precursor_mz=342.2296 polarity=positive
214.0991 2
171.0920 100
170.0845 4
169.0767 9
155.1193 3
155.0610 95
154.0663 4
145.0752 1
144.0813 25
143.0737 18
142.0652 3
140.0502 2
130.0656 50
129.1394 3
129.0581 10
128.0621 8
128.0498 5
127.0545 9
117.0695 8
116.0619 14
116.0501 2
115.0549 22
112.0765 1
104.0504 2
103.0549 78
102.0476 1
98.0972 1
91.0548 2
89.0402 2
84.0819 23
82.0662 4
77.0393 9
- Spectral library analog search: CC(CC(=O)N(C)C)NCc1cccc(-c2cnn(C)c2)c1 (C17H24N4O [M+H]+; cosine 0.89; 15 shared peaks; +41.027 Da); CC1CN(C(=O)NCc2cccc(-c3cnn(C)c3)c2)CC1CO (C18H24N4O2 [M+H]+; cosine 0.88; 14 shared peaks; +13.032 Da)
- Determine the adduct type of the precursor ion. [M+H]+
- Candidate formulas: C19H27N5O (+2.2 ppm), C17H32N3O2P (-2.6 ppm), C13H29F2N5O3 (-4.5 ppm), C18H31NO5 (+6.2 ppm); 17 CHNOPSFCl formulas within 10 ppm
- Elemental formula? C19H27N5O
- Write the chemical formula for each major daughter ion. 171.0920 C11H11N2+; 155.0610 C10H7N2+; 84.0819 C5H10N+
- Can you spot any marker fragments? 77.0393 = phenyl
- Rings/DBs: 9
- Moieties: tertiary amine, urea, benzene ring, pyrrolidine, pyrazole
- Enter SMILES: CN(C)CC1CCN(C(=O)NCc2cccc(-c3cnn(C)c3)c2)C1
- Instrument: Bruker timsTOF Pro 2
- Collision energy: 60 eV
- CCS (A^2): 181.3
